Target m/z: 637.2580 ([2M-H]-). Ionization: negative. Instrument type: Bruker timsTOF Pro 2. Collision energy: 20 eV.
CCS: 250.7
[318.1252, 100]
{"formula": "C16H18FN3O3"}
